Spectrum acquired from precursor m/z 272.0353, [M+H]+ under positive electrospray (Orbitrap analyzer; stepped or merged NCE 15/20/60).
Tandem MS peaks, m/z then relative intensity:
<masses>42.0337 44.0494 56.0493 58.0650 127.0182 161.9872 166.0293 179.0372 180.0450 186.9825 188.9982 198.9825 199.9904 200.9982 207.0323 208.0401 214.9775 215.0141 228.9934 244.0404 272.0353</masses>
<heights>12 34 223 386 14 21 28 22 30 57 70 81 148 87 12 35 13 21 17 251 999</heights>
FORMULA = C11H11Cl2N3O
SMILES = c12cc(Cl)c(Cl)cc1N1CCNCC1C(=O)N2
NAME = (Rac)-WAY-161503
